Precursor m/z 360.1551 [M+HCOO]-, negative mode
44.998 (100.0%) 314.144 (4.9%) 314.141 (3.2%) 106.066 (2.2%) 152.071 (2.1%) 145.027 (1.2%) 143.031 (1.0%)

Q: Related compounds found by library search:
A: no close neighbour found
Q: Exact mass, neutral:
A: 315.1583
Q: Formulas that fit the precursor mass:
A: C14H25ClF3NO (-2.5 ppm), C10H26N3O6P (+3.1 ppm), C17H21N3O3 (-4.4 ppm), C9H22FN5O6 (+4.7 ppm); 17 CHNOPSFCl formulas within 5 ppm
Q: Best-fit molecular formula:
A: C17H21N3O3
Q: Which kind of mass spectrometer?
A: Orbitrap ID-X
Q: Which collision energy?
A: merged NCE 15/20/60
